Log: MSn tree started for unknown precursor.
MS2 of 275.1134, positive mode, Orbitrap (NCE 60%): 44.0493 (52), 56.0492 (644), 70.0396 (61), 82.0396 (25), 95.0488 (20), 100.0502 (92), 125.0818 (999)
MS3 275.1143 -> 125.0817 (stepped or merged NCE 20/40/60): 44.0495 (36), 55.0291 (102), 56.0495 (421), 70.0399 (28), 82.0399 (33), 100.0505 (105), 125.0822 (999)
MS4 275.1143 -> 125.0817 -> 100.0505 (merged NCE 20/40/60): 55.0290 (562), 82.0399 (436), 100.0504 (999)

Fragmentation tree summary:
C13H15N4O3+ -(C8H6O3)-> C5H9N4+
- Adduct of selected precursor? [M+H]+
- State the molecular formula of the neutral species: C13H14N4O3
- Can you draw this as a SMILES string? c1c(OC)ccc(O)c1C(=O)N1CCn2cnnc2C1
